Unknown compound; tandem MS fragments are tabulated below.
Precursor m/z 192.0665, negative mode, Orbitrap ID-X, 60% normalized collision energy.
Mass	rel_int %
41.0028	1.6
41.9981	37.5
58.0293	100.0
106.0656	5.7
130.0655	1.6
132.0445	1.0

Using [M-H]-, the arithmetic 192.0665 + 1.0073 gives 193.0738 Da for M.
My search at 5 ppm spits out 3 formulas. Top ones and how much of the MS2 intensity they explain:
C8H13F2NS +0.5 ppm, 4%
C10H11NO3 -0.6 ppm, 98%
C5H12ClN5O +3.8 ppm, 94%
Assigning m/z 106.0656 as C7H8N- works for C10H11NO3; the same peak has no subformula in C5H12ClN5O.
Final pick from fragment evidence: C10H11NO3, at -0.6 ppm, RDBE 6.
Subformula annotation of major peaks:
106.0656 C7H8N-, loss of C3H2O3
58.0293 C2H4NO-, loss of C8H6O2
41.9981 CNO-, loss of C9H10O2; cyanate
Assign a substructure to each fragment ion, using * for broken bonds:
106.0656 *Nc1cc(*)ccc1C
58.0293 *NC(C)=O
Our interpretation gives 3-acetamido-4-methylbenzoic acid (C10H11NO3): C(C)(=O)Nc1cc(C(=O)O)ccc1C
